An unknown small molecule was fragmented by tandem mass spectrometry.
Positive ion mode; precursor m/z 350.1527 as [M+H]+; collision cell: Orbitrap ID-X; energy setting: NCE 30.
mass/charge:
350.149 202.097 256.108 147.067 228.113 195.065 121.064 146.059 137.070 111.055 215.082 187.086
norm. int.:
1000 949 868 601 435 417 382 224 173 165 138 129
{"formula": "C17H23N3O3S", "groups": "aniline nitrogen; sulfonamide; benzene ring; pyrazole", "smiles": "CC(C)(C)c1ccc(S(=O)(=O)Nc2cnn(C3CCOC3)c2)cc1"}
